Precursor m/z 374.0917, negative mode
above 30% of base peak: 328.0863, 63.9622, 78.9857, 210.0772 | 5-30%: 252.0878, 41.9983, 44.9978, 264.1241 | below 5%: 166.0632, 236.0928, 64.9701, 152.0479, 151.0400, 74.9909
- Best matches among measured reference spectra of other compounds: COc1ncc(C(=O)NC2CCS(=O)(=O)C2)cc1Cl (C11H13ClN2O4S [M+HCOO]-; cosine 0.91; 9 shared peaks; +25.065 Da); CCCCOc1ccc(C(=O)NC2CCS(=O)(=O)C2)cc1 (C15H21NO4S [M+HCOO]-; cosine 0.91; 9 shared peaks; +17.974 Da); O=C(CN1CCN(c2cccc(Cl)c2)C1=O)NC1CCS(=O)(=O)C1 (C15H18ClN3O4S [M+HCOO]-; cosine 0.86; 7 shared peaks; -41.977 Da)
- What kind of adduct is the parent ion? [M+HCOO]-
- Formula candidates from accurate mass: C14H19NO6S (+0.6 ppm), C17H16ClN3O2 (+1.2 ppm), C9H20ClN5O4S (+3.2 ppm); 29 CHNOPSFCl formulas within 5 ppm
- Provide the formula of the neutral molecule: C14H19NO6S
- Can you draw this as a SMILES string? COc1cc(C(=O)NC2CCS(=O)(=O)C2)cc(OC)c1OC
- Instrument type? Orbitrap ID-X, MSn scans merged into one pseudo-MS2
- CE: NCE 15/20/40/60 merged
